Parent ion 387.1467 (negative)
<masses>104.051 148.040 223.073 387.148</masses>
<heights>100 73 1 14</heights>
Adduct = [M-H]-
Neutral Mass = 388.1535
Candidate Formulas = C14H22ClFN8O2 (+0.4 ppm), C22H20N4O3 (+1.1 ppm), C13H30FN4O2PS2 (+2.0 ppm), C15H17FN10O2 (+5.1 ppm), C15H28F3N2O2PS (-5.5 ppm); 116 CHNOPSFCl formulas within 10 ppm
Formula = C22H20N4O3
Smiles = CC1CC1c1cc(NC(=O)c2cccc3c2oc(=O)n3C)n(-c2ccccc2)n1
Instrument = Bruker timsTOF Pro 2
Collision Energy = 40 eV
Ccs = 201.4
